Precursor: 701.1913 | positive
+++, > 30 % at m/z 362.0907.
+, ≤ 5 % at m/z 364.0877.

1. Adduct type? [2M+Na]+
2. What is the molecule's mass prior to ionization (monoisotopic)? 339.1008
3. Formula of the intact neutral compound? C21H13N3O2
4. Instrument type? Bruker timsTOF Pro 2
5. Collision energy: 20 eV
6. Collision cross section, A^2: 252.4
